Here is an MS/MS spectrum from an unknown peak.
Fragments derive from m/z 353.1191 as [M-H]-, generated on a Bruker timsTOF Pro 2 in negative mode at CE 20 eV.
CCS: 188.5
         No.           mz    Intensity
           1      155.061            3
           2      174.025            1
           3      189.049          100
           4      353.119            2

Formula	C17H18N6OS
Smiles	Cc1cc(-c2ncccc2NC(=O)NC2CCc3ncnn3C2)cs1
